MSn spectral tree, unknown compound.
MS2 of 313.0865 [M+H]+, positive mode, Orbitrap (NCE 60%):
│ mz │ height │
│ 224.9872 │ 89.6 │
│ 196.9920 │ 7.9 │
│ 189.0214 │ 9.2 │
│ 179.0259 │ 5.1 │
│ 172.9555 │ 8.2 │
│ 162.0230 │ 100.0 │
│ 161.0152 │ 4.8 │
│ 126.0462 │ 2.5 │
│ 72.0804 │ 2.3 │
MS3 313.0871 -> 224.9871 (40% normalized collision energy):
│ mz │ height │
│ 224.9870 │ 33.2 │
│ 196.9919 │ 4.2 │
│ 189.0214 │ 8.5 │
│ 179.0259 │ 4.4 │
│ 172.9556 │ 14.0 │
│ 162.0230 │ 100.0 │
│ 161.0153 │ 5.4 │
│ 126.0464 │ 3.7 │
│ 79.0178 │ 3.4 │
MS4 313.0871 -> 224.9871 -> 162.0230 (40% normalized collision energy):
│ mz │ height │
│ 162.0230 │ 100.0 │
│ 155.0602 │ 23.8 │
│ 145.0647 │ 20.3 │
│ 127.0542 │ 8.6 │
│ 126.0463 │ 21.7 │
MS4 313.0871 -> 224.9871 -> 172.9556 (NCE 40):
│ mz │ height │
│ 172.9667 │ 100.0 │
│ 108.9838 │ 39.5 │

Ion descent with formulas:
C15H19Cl2N2O+ -(C4H12N2)-> C11H7Cl2O+ -(CClO)-> C10H7Cl+
C15H19Cl2N2O+ -(C4H12N2)-> C11H7Cl2O+ -(C4H4)-> C7H3Cl2O+
{"formula": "C15H18Cl2N2O", "smiles": "N(C)(C)CCNCc1ccc(-c2cc(Cl)cc(Cl)c2)o1"}
